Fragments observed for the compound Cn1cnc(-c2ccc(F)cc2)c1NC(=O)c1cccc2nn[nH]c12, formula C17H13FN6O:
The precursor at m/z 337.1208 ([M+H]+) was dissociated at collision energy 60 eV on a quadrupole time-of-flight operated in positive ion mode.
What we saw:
218.073 39
149.056 45
146.035 48
124.056 37
122.040 43
118.029 37
91.041 45
90.034 100
